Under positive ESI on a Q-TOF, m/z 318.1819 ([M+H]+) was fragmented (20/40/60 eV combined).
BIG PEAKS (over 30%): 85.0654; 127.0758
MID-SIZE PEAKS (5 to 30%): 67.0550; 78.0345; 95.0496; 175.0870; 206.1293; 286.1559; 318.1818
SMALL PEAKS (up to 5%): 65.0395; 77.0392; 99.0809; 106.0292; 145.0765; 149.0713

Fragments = 127.0758 C7H11O2+, 95.0496 C6H7O+, 85.0654 C5H9O+
Formula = C17H23N3O3
Groups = amide; methoxy; pyridine; piperazine
Smiles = COCCC1(C(=O)N2CCN(C(=O)c3ccccn3)CC2)CC1
